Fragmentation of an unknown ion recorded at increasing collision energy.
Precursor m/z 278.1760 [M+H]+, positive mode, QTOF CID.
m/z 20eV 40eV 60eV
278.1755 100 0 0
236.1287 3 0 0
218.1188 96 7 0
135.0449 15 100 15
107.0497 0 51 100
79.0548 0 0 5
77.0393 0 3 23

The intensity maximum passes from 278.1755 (C16H24NO3+) at low energy to 107.0497 (C7H7O+) at high energy.
Question: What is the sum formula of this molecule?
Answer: C16H23NO3
Question: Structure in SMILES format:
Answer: CC(C)OC1CCCN(Cc2ccc(C(=O)O)cc2)C1
